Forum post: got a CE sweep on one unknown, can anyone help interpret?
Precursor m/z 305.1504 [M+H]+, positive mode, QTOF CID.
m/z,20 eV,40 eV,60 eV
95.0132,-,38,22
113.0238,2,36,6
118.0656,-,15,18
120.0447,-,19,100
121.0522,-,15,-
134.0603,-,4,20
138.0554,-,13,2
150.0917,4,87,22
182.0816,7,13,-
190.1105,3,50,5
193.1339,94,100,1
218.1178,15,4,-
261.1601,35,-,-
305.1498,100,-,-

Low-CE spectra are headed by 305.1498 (C16H21N2O4+); high-CE spectra are headed by 120.0447 (C7H6NO+).
Q: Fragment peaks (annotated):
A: 261.1601 C15H21N2O2+; 193.1339 C11H17N2O+; 190.1105 C11H14N2O+; 182.0816 C9H12NO3+; 150.0917 C9H12NO+; 138.0554 C7H8NO2+; 134.0603 C8H8NO+; 121.0522 C7H7NO+
Q: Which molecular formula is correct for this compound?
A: C16H20N2O4
Q: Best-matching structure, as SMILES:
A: COc1ccccc1N1CCN(C(=O)C2(C(=O)O)CC2)CC1
